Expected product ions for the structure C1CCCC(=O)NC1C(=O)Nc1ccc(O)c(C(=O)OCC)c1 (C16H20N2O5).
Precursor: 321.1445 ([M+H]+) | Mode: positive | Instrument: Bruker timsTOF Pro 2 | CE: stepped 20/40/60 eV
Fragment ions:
++ 5 to 30%: 67.054, 69.070, 84.081, 136.040, 182.081, 275.103. +++ over 30%: 112.076, 321.144.
Ion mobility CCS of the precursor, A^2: 179.8
